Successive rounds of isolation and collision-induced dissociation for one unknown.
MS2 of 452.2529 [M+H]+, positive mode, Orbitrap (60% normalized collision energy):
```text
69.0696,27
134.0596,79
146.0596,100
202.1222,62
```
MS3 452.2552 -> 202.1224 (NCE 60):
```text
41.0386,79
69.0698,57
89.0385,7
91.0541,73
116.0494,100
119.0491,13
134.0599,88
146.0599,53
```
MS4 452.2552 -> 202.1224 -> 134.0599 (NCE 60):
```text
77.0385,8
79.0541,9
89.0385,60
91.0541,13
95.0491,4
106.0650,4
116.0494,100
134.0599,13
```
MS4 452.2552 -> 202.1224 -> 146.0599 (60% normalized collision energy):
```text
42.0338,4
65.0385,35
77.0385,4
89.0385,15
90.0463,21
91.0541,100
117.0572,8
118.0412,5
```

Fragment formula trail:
C26H34N3O4+ -(C13H18N2O3)-> C13H16NO+ -(C5H8)-> C8H8NO+
C26H34N3O4+ -(C13H18N2O3)-> C13H16NO+ -(C4H8)-> C9H8NO+
1. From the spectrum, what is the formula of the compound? C26H33N3O4
2. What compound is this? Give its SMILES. CCC(C)C(C(=O)Nc1cccc(OCCN2CCOCC2)c1)N1Cc2ccccc2C1=O
